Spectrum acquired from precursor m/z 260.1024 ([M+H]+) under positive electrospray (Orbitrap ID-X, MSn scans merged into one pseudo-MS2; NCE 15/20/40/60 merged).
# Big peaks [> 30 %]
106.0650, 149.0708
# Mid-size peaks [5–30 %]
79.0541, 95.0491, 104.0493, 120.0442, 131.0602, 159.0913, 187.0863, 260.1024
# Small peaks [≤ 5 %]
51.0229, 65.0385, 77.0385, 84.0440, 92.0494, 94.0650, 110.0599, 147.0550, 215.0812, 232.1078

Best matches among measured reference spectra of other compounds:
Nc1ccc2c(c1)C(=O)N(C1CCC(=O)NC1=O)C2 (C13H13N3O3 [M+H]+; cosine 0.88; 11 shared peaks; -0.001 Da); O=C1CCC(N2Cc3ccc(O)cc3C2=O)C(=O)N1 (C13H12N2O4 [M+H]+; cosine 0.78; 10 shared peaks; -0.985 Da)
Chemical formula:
C13H13N3O3
Deduced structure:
C1(=O)c2cccc(N)c2CN1C1CCC(=O)NC1=O
Compound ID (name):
Lenalidomide
